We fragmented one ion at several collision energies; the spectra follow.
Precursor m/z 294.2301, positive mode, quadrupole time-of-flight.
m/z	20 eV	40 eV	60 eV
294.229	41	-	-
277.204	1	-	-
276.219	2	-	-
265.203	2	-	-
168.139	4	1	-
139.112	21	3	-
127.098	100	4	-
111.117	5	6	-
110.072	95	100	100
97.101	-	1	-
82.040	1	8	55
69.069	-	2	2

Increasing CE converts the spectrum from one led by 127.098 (C5H11N4+) to one led by 110.072 (C5H8N3+).
By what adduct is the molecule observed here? [M+H]+. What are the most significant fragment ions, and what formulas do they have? 139.112 C9H15O+, 127.098 C5H11N4+, 110.072 C5H8N3+, 82.040 C3H4N3+. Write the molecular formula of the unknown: C15H27N5O. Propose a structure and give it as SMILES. CCn1ncc(CNC(=O)C(CN)C2CCCCCC2)n1.
